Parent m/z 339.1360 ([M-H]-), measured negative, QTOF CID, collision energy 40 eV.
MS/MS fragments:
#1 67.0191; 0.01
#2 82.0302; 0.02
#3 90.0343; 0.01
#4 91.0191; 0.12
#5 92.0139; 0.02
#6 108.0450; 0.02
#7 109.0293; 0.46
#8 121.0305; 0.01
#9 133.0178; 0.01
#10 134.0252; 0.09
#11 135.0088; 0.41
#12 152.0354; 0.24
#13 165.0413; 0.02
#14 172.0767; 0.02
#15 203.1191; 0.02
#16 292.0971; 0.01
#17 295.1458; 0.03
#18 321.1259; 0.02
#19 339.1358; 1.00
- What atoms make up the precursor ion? C19H19N2O4-
- Candidate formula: C19H20N2O4
- SMILES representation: O=C(NCC1CC(=O)N(Cc2ccccc2)C1)c1ccc(O)cc1O
